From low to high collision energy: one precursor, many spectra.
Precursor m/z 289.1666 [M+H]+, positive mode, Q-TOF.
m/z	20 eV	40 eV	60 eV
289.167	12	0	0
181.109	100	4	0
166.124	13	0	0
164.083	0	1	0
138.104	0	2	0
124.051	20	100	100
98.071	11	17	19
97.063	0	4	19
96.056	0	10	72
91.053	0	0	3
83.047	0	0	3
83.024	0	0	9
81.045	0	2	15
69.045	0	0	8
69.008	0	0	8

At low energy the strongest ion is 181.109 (C8H13N4O+), but at high energy 124.051 (C5H6N3O+) outgrows it.
{"fragments": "181.109 C8H13N4O+; 166.124 C10H16NO+; 124.051 C5H6N3O+; 98.071 C4H8N3+; 96.056 C4H6N3+; 81.045 C4H5N2+", "formula": "C15H20N4O2", "smiles": "N(CC(C)Oc1ccccc1C)C(=O)Nc1ccn(C)n1"}
